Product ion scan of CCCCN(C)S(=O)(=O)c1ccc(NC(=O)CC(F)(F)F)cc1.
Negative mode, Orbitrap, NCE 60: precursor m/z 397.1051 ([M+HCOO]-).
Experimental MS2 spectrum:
41.9980 ... 100 [CNO-]; 65.9979 ... 29; 92.0499 ... 52 [C6H6N-]; 108.9901 ... 29 [C3F3O-]; 155.0040 ... 30; 181.9910 ... 45; 201.0399 ... 45; 211.0174 ... 27
